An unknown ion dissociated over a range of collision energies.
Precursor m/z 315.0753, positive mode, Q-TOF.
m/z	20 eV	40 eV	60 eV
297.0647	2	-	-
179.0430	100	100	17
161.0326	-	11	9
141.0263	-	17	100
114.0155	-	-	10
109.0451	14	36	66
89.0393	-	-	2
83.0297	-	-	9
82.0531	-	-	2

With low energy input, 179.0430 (C6H6F3N2O+) is the prominent product ion; with high energy input, 141.0263 (C6H3F2N2+) is.
Q: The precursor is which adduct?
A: [M+H]+
Q: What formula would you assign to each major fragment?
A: 179.0430 C6H6F3N2O+, 161.0326 C6H4F3N2+, 141.0263 C6H3F2N2+, 109.0451 C7H6F+
Q: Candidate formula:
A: C14H10F4N2O2
Q: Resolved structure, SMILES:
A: O=C(Cc1ccc(F)cc1)Nc1cc(C(F)(F)F)c[nH]c1=O
Q: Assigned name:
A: 2-(4-fluorophenyl)-N-[2-oxo-5-(trifluoromethyl)-1,2-dihydropyridin-3-yl]acetamide
